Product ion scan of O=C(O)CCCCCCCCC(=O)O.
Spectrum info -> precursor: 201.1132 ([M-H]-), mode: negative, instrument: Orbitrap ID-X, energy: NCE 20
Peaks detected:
139.1124 | 68; 183.1020 | 49; 201.1125 | 100
